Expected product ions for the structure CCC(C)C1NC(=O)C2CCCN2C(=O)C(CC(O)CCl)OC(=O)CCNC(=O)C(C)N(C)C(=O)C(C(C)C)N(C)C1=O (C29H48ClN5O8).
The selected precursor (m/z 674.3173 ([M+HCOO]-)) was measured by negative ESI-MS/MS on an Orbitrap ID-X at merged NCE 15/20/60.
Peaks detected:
61.9879 <49>
71.0135 <100>
101.0719 <71>
127.0508 <33>
165.1026 <34>
592.3336 <78> "C29H46N5O8-"
628.3118 <90> "C29H47ClN5O8-"
